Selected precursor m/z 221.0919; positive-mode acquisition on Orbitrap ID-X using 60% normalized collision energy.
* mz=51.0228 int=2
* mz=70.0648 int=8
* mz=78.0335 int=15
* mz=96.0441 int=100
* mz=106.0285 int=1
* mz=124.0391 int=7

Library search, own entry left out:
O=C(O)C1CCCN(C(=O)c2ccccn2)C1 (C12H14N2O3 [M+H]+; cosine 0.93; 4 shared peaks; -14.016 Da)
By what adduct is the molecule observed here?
[M+H]+
Formula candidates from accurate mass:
C9H14F2N2S (+0.2 ppm), C11H12N2O3 (-0.8 ppm), C6H13ClN6O (+3.1 ppm)
Proposed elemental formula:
C11H12N2O3
Annotate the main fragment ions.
124.0391 C6H6NO2+, 96.0441 C5H6NO+, 78.0335 C5H4N+, 70.0648 C4H8N+
Ring/double-bond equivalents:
7
Structure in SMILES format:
O=C(O)C1CCCN1C(=O)c1ccccn1
